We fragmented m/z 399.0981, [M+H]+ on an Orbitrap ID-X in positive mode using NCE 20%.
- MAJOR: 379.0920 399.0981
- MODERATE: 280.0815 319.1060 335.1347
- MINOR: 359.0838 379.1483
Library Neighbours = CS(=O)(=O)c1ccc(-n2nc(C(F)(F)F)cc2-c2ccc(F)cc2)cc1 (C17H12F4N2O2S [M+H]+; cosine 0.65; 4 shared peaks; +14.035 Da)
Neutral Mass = 398.0912
Formula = C18H17F3N2O3S
Fragments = 379.0920 C18H17F2N2O3S+, 335.1347 C18H18F3N2O+, 319.1060 C17H14F3N2O+
Neutral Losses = FH (hydrogen fluoride) to 379.0920, O2S (sulfur dioxide) to 335.1347
Smiles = O=C(Nc1ccc(N2CCCCS2(=O)=O)cc1)c1ccccc1C(F)(F)F
